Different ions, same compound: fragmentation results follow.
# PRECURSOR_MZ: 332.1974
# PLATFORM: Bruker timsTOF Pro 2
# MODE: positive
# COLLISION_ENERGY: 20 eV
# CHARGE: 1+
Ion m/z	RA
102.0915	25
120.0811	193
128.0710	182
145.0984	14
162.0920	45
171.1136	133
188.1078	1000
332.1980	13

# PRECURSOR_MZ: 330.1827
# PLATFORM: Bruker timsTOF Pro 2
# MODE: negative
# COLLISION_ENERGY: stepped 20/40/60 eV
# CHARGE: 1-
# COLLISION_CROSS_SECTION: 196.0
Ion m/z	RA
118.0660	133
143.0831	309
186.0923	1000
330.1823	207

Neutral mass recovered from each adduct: 331.1901 from 332.1974 as [M+H]+; 331.1900 from 330.1827 as [M-H]-.
Which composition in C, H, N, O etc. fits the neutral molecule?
C18H25N3O3
Major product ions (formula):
from the [M+H]+ precursor, 188.1078 C12H14NO+, 171.1136 C8H15N2O2+, 162.0920 C10H12NO+, 128.0710 C6H10NO2+, 120.0811 C8H10N+
Propose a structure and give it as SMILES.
CC(NC(=O)N1CCOCC1C)c1ccc(NC(=O)C2CC2)cc1
